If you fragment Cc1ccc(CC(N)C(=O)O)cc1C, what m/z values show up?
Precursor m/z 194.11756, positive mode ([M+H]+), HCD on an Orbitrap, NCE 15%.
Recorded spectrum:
- abundant (>30%): 148.11217, 177.09125
- less abundant (5-30%): 135.08057, 159.08055, 194.11781
- low abundance (<5%): 131.08571
